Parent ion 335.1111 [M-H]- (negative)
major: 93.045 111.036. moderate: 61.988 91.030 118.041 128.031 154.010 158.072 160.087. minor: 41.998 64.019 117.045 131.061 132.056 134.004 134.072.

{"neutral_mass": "336.1198", "formula": "C16H15F3N4O", "fragments": "160.087 C9H10N3-; 158.072 C9H8N3-; 128.031 C6H4F2N-; 117.045 C7H5N2-; 111.036 C5H4FN2-; 93.045 C5H5N2-; 91.030 C5H3N2-; 41.998 CNO-", "smiles": "O=C(Nc1cc(F)cc(F)c1)N1CCN(c2ncccc2F)CC1", "instrument": "Orbitrap ID-X", "collision_energy": "60% (normalized)"}
